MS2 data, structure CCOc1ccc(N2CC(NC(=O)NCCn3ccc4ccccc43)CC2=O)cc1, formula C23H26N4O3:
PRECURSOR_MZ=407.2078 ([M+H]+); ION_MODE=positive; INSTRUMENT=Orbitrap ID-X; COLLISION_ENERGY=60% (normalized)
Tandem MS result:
204.1016, 100
176.1069, 8
176.0704, 25
162.0911, 4
148.0754, 19
144.0805, 13
136.0755, 9
134.0598, 16
118.0649, 5
108.0442, 12
87.0551, 10
44.0495, 2
